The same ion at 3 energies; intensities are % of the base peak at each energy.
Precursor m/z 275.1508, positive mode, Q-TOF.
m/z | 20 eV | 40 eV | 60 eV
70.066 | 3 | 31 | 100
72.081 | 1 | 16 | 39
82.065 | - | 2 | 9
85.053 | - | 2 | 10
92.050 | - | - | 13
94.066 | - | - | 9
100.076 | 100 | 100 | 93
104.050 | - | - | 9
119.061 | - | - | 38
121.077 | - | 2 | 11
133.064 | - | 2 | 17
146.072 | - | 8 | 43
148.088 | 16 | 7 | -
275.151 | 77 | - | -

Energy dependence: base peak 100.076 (C5H10NO+) at low CE -> 70.066 (C4H8N+) at high CE.
{"adduct": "[M+H]+", "fragments": "148.088 C8H10N3+, 146.072 C8H8N3+, 119.061 C7H7N2+, 100.076 C5H10NO+, 92.050 C6H6N+, 72.081 C4H10N+, 70.066 C4H8N+", "formula": "C14H18N4O2", "smiles": "C1C(C(=O)Nc2cc3cn[nH]c3cc2C)OCCN1C"}
